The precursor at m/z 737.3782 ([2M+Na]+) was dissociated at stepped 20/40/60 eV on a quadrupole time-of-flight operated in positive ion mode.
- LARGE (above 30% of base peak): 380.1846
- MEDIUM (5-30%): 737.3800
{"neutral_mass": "357.1940", "formula": "C21H27NO4"}
